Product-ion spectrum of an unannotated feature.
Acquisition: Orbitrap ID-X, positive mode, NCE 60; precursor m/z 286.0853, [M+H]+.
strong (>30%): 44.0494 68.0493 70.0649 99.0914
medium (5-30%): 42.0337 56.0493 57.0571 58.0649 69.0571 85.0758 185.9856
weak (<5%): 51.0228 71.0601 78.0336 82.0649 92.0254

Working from [M+H]+: M = 286.0853 - 1.0073 = 285.0780 Da.
Of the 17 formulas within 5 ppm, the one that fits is C11H15N3O4S (-1.1 ppm, RDBE 6).
Subformula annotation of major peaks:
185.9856 C6H4NO4S+, loss of C5H12N2
99.0914 C5H11N2+, loss of C6H5NO4S
85.0758 C4H9N2+, loss of C7H7NO4S
70.0649 C4H8N+, loss of C7H8N2O4S
69.0571 C4H7N+, loss of C7H9N2O4S
68.0493 C4H6N+, loss of C7H10N2O4S
58.0649 C3H8N+, loss of C8H8N2O4S
56.0493 C3H6N+, loss of C8H10N2O4S
44.0494 C2H6N+, loss of C9H10N2O4S
Match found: C11H15N3O4S / O=[N+]([O-])c1ccccc1S(=O)(=O)N1CCCNCC1
